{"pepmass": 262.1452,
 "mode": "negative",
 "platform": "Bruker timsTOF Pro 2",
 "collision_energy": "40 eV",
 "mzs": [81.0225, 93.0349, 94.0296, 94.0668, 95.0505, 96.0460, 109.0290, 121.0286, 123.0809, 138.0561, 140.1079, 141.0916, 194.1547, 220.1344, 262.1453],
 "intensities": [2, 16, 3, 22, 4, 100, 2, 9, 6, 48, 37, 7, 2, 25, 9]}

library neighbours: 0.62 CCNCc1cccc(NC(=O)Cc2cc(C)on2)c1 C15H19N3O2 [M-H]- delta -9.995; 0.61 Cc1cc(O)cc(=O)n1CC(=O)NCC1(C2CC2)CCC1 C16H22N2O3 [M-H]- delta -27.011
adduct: [M-H]-
formula: C15H21NO3
rdbe: 6
smiles: O=C(CC1CCCCC1)NCc1cc(O)cc(O)c1
